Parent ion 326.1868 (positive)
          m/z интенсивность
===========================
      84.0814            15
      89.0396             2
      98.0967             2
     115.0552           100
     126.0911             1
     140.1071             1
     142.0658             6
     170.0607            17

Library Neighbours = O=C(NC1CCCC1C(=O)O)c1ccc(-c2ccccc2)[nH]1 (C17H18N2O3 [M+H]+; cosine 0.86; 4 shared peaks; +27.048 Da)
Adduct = [M+H]+
Neutral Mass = 325.1790
Formula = C19H23N3O2
Precursor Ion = C19H24N3O2+
Fragments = 170.0607 C11H8NO+, 142.0658 C10H8N+, 84.0814 C5H10N+
Diagnostic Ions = 84.0814 = tetrahydropyridinium (piperidine type)
Smiles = CCC(=O)NC1CCN(C(=O)c2ccc(-c3ccccc3)[nH]2)CC1
Instrument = Bruker timsTOF Pro 2
Collision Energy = 60 eV
Ccs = 182.8
